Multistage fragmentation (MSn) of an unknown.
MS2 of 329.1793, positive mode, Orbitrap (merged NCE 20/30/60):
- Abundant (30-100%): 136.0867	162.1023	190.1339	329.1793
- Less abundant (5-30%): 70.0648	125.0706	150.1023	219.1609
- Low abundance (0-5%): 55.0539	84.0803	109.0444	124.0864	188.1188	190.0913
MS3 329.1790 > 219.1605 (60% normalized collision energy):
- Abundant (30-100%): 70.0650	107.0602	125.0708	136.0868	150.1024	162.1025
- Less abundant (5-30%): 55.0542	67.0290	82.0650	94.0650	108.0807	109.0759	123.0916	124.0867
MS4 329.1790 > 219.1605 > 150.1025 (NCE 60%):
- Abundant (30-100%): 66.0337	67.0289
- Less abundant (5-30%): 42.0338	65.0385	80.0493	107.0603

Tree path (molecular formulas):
C18H25N4S+ -(C6H6S)-> C12H19N4+ -(C4H7N)-> C8H12N3+
1. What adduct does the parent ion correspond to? [M+H]+
2. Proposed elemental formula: C18H24N4S
3. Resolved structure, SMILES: c12ccsc1CCN(C1CCN(c3nc(C)cc(C)n3)CC1)C2
